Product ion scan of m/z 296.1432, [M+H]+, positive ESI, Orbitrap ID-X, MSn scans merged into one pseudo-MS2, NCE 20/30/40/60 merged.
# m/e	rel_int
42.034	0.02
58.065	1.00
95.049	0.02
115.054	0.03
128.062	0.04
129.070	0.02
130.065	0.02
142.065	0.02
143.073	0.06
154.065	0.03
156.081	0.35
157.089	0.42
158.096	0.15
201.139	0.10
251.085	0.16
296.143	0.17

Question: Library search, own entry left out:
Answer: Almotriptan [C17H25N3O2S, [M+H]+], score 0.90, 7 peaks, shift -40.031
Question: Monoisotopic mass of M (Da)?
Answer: 295.1354
Question: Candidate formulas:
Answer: C14H18F5N (-0.1 ppm), C14H21N3O2S (+1.6 ppm), C13H23ClFNO3 (+3.0 ppm), C12H23FNO4P (+3.6 ppm), C9H22ClN7S (+4.5 ppm); 13 CHNOPSFCl formulas within 5 ppm
Question: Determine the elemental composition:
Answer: C14H21N3O2S
Question: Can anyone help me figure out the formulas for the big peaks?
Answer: 157.089 C11H11N+, 156.081 C11H10N+, 58.065 C3H8N+
Question: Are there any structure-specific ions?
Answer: 58.065 = dimethyliminium
Question: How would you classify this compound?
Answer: Organoheterocyclic compounds > Indoles and derivatives > Tryptamines and derivatives
Question: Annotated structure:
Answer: CN(C)CCc1c[nH]c2ccc(CS(=O)(=O)NC)cc12
Question: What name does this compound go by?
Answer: sumatriptan
